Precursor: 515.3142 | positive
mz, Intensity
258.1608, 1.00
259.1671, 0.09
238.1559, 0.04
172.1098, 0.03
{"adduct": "[2M+H]+", "formula": "C12H20FN3O2", "fragments": "258.1608 C12H21FN3O2+", "name": "4-ethyl-N-(3-fluoro-3-methylcyclobutyl)-3-oxopiperazine-1-carboxamide", "smiles": "C1C(NC(=O)N2CCN(CC)C(=O)C2)CC1(C)F", "instrument": "Bruker timsTOF Pro 2", "collision_energy": "20 eV", "ccs": "221.8"}
